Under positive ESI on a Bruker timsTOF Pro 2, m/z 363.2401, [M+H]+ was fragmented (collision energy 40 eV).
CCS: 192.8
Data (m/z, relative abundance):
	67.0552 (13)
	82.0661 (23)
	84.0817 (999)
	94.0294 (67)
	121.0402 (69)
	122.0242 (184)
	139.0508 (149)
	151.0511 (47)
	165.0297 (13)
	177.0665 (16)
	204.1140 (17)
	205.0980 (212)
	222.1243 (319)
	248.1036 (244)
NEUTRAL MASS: 362.2318
FORMULA: C19H30N4O3
DIAGNOSTIC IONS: 84.0817 = tetrahydropyridinium (piperidine type)
SMILES: CC(C)Oc1cccc(C(=O)NC2CCN(C(=O)NC(C)(C)C)CC2)n1
